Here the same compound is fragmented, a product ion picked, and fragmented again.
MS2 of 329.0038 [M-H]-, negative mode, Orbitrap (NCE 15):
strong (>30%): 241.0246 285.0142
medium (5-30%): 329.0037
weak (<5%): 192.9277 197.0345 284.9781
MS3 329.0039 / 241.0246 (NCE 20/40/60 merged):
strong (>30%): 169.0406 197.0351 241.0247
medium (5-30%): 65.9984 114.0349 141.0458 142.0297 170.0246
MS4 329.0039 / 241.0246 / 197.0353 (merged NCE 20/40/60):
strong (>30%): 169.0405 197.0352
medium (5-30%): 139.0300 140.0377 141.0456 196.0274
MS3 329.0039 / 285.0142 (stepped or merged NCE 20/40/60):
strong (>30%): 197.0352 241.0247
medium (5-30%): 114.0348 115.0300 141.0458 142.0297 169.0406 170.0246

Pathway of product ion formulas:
C14H5N2O8-, minus C2O4 gives C12H5N2O4-, minus CO2 gives C11H5N2O2-
C14H5N2O8-, minus CO2 gives C13H5N2O6-
Formula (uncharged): C14H6N2O8
Structural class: Pyrroloquinolines
What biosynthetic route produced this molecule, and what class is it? Alkaloids; Nicotinic acid alkaloids; Pyridine alkaloids
Enter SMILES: O=C(O)c1cc(C(=O)O)c2c(n1)C(=O)C(=O)c1cc(C(=O)O)[nH]c1-2
Which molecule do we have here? pyrroloquinoline quinone
